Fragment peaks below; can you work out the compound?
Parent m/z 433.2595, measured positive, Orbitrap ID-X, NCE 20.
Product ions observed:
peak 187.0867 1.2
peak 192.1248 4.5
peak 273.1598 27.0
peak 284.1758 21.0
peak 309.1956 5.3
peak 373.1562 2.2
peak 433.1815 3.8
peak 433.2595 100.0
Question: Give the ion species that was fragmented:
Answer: [M+H]+
Question: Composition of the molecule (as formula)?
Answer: C26H32N4O2
Question: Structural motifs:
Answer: amide, tertiary amine, benzene ring, indole, piperidine
Question: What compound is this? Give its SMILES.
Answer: Cc1cc(C)cc(NC(=O)CN2CCC(C(=O)NCCc3c[nH]c4ccccc34)CC2)c1
